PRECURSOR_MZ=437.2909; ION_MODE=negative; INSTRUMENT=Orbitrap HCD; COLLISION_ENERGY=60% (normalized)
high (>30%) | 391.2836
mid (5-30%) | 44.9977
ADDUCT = [M+HCOO]-
FORMULA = C24H40O4
CLASS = Lipids and lipid-like molecules > Steroids and steroid derivatives > Bile acids, alcohols and derivatives
NP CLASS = Terpenoids / Steroids / Cholane steroids
GROUPS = carboxylic acid, alcohol, steroid-type tetracycle
SMILES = CC(CCC(=O)O)C1CCC2C3CC(O)C4CC(O)CCC4(C)C3CCC12C
NAME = Hyodeoxycholic acid
REPORTED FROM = Mus musculus, Ginkgo biloba
